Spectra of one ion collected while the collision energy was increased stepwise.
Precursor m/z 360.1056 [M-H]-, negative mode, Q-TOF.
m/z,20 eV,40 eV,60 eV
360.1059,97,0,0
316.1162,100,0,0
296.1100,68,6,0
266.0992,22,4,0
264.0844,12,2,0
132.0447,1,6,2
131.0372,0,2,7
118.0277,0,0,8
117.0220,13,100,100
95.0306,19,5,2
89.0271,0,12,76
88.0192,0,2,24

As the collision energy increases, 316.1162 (C18H16F2NO2-) gives way to 117.0220 (C7H3NO-) as the dominant ion.
What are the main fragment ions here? 316.1162 C18H16F2NO2-, 266.0992 C17H13FNO-, 117.0220 C7H3NO-, 95.0306 C6H4F-, 89.0271 C6H3N-, 88.0192 C6H2N-
Molecular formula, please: C19H17F2NO4
Resolved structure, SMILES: O=C(O)c1ccc(C(=O)NCC2CCOC2c2ccc(F)cc2)c(F)c1
